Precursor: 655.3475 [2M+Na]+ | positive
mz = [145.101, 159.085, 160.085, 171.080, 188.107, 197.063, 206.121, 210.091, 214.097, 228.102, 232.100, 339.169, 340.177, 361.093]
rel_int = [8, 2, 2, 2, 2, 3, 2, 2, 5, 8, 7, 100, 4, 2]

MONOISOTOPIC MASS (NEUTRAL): 316.1787
Which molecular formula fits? C18H24N2O3
What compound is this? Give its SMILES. CC1CC1CNC(=O)N1CCC(c2ccccc2C(=O)O)CC1
Name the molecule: 2-(1-{[(2-methylcyclopropyl)methyl]carbamoyl}piperidin-4-yl)benzoic acid
Instrument: Bruker timsTOF Pro 2
CE: 60 eV
Collision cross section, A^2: 252.9
